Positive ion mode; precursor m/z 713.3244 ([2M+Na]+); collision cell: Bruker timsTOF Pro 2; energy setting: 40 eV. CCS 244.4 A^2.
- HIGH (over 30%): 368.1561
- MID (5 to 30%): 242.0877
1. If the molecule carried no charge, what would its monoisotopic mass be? 345.1664
2. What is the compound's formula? C16H22F3N3O2
3. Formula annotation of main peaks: 242.0877 C9H12F3N3Na+
4. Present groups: amide, alcohol, piperidine, pyrazole, trifluoromethyl
5. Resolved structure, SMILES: O=C(N1CCCC(n2ccc(C(F)(F)F)n2)C1)C1(O)CCCCC1
